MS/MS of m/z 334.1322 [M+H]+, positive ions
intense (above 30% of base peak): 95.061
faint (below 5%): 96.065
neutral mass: 333.1244
formula: C17H20ClN3O2
smiles: Cc1cc(Cl)cc2c1N(C(=O)COCc1ccnn1C)CCC2
instrument: Bruker timsTOF Pro 2
collision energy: 60 eV
ccs: 183.3
